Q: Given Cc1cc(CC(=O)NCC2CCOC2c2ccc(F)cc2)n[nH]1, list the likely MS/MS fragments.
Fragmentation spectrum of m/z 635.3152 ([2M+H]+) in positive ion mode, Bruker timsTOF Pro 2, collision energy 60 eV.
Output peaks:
strong (>30%): 123.0557 [C6H7N2O+]
medium (5-30%): 95.0605 [C5H7N2+] 140.0828 152.0834 161.0748 [C11H10F+] 124.0543
weak (<5%): 153.0808 95.0638
